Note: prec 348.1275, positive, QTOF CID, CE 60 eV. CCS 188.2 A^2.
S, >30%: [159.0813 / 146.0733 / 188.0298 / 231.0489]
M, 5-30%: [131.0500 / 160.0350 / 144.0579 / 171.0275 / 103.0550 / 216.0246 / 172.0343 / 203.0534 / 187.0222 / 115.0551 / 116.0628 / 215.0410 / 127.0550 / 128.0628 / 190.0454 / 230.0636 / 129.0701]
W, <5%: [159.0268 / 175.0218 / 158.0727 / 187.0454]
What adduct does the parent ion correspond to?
[M+H]+
Anyone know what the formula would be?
C18H21NO4S
Give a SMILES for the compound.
COc1ccc(-c2cc(C(=O)NC3(CO)CCOC3)sc2C)cc1
